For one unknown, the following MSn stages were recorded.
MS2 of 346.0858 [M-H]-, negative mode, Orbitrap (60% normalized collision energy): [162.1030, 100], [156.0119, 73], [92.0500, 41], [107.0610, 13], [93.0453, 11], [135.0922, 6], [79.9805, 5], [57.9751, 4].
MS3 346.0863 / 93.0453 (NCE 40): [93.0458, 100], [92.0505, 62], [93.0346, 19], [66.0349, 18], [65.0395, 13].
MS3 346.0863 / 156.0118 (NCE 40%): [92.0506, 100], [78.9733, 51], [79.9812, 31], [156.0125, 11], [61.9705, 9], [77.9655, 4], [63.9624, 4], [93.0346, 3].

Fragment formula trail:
C16H16N3O4S-, minus C11H11NO4S gives C5H5N2-
C16H16N3O4S-, minus C10H10N2O2 gives C6H6NO2S-
formula: C16H17N3O4S
smiles: Cc1ncc2c(n1)CCC(NS(=O)(=O)c1cccc(C(=O)O)c1)C2
